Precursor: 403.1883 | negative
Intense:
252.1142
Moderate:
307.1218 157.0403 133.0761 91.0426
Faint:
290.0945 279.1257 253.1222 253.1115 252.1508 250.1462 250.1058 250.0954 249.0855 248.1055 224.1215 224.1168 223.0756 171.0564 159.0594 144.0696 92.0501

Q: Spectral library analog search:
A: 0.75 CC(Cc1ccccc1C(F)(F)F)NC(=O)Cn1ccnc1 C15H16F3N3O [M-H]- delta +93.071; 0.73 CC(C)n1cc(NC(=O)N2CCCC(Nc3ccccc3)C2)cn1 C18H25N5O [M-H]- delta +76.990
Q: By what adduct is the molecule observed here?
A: [M-H]-
Q: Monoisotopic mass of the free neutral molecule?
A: 404.1961
Q: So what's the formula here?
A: C22H24N6O2
Q: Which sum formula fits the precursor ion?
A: C22H23N6O2-
Q: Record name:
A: 4-{[(1-methyl-1H-imidazol-2-yl)methyl]amino}-N-[4-methyl-3-(2-oxoimidazolidin-1-yl)phenyl]benzamide
Q: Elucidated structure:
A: n1ccn(C)c1CNc1ccc(C(=O)Nc2ccc(C)c(N3CCNC3=O)c2)cc1
Q: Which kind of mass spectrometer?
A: Bruker timsTOF Pro 2
Q: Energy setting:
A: 60 eV
Q: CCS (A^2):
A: 214.2
